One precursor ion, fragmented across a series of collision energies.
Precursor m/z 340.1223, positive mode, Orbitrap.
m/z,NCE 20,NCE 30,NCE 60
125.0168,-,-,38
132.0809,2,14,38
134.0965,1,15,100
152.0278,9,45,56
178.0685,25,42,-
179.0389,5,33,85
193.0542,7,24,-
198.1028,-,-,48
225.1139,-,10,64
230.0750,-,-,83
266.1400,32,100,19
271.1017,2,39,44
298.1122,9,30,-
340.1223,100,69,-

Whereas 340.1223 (C17H18N5OS+) is the most intense fragment under gentle conditions, 134.0965 (C9H12N+) prevails under harsh ones.
- which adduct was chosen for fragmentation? [M+H]+
- Top-ranked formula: C17H17N5OS
- Annotated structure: Cc1ccc(C)c(NC(=O)CSc2ncnc3nc(C)ncc23)c1
